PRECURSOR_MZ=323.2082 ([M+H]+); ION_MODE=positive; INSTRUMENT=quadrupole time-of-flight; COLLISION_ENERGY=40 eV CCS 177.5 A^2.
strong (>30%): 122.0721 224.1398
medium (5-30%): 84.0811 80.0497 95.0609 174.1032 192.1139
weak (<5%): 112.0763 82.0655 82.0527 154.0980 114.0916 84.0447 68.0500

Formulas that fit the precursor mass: C16H26N4O3 (+1.3 ppm), C15H30O7 (+5.5 ppm), C16H29ClF2N2 (+6.8 ppm); 19 CHNOPSFCl formulas within 10 ppm
Best-fit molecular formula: C16H26N4O3
What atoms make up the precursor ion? C16H27N4O3+
Which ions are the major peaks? 224.1398 C11H18N3O2+; 122.0721 C6H8N3+; 84.0811 C5H10N+
Structural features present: amide, methoxy, tertiary amine, pyrrolidine
Give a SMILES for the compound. CCCc1nc(CN2CC(OC)CC2C(=O)N2CCCC2)no1
State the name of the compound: 3-{[(2S,4S)-4-methoxy-2-(pyrrolidine-1-carbonyl)pyrrolidin-1-yl]methyl}-5-propyl-1,2,4-oxadiazole
